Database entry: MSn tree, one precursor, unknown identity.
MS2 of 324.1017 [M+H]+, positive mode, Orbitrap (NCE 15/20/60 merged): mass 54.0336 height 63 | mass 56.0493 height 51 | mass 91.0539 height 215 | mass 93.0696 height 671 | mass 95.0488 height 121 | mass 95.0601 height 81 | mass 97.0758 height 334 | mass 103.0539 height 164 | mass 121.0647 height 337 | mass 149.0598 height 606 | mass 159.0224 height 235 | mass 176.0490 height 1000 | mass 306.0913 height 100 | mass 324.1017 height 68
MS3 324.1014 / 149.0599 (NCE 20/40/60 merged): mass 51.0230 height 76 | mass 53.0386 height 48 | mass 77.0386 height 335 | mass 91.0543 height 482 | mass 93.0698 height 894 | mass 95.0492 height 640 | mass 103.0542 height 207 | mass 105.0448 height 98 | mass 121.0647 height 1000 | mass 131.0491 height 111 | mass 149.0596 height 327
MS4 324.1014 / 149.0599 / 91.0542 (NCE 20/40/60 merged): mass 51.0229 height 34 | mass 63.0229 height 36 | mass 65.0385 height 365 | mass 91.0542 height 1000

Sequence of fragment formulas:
C14H18N3O4S+, minus C5H9N3O2S gives C9H9O2+, minus C2H2O2 gives C7H7+
Question: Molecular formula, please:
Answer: C14H17N3O4S
Question: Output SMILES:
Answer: Cc1cnn(C)c1S(=O)(=O)NCc1ccccc1CC(=O)O
